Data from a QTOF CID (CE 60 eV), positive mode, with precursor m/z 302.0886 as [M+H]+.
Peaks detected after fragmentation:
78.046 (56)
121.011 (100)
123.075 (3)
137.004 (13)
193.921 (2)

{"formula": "C13H19NO3S2", "rdbe": "5", "smiles": "CC(C)CNC(=O)CSc1ccc(S(C)(=O)=O)cc1"}
